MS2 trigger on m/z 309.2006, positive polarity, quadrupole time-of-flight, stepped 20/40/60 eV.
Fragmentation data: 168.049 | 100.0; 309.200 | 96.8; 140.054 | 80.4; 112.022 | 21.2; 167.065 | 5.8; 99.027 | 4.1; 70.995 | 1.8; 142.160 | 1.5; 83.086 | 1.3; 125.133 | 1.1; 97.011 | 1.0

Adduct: [M+H]+
Fragments: 168.049 C8H10NOS+, 140.054 C7H10NS+, 112.022 C5H6NS+
Formula: C17H28N2OS
Rdbe: 5
Groups: amide, thiazole
Smiles: Cc1nc(CCCC(=O)NC2CCC(C(C)C)CC2)cs1
Name: 4-(2-methyl-1,3-thiazol-4-yl)-N-[4-(propan-2-yl)cyclohexyl]butanamide
